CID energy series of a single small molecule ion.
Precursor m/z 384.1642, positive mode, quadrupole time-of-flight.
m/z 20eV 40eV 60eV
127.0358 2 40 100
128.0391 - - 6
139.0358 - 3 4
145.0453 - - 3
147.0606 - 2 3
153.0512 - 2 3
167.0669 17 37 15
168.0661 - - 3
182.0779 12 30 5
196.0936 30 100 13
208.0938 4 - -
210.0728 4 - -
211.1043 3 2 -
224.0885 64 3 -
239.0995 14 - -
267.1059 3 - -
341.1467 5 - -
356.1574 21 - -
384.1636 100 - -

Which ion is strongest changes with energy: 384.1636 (C20H20F2N5O+) at the low end, 127.0358 (C7H5F2+) at the high end.
Precursor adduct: [M+H]+. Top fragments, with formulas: 224.0885 C12H12F2NO+; 196.0936 C11H12F2N+; 182.0779 C10H10F2N+; 167.0669 C10H9F2+; 127.0358 C7H5F2+. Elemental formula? C20H19F2N5O. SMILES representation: Cc1ccc(-c2nnn(CC(=O)N3CCC(c4c(F)cccc4F)C3)n2)cc1.
